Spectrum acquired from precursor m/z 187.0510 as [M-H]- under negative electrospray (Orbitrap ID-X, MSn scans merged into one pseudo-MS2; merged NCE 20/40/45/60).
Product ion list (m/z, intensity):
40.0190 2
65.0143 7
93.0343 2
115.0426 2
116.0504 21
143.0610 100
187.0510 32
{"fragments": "143.0610 C9H7N2-, 65.0143 C3HN2-", "neutral_losses": "CO2 (carbon dioxide) to 143.0610", "formula": "C10H8N2O2", "groups": "carboxylic acid; benzene ring; imidazole", "name": "4-(1H-Imidazol-4-yl)benzoic Acid", "smiles": "O=C(O)c1ccc(-c2cnc[nH]2)cc1"}
